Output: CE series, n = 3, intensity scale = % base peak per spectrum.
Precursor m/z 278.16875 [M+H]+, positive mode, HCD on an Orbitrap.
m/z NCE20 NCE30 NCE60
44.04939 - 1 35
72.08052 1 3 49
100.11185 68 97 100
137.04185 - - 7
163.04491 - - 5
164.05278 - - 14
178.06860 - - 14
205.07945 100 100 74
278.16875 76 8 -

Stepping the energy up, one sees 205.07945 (C11H13N2S+) lose its lead to 100.11185 (C6H14N+).
MS2 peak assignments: 205.07945 C11H13N2S+; 164.05278 C9H10NS+; 100.11185 C6H14N+; 72.08052 C4H10N+; 44.04939 C2H6N+
Chemical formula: C15H23N3S
Give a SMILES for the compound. CCN(CC)CCNc1nc2c(C)ccc(C)c2s1
